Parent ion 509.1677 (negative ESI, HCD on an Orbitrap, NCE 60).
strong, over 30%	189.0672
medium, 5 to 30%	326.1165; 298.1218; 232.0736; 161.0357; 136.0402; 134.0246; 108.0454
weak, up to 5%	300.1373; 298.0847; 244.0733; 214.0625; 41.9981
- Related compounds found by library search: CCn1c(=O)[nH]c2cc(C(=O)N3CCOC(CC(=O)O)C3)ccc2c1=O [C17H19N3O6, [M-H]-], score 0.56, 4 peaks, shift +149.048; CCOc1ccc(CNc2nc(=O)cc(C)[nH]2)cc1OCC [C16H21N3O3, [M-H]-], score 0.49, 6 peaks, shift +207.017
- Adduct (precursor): [M+HCOO]-
- Suggest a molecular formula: C24H24N4O6
- Assign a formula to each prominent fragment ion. 232.0736 C11H10N3O3-, 214.0625 C11H8N3O2-, 189.0672 C10H9N2O2-, 161.0357 C8H5N2O2-, 136.0402 C7H6NO2-, 134.0246 C7H4NO2-, 108.0454 C6H6NO-, 41.9981 CNO-
- How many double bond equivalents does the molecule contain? 15
- Canonical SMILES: N(C(=O)C1CCN(C(=O)c2ccc3c(=O)n(CC)c(=O)[nH]c3c2)CC1)c1ccc2c(c1)OCO2
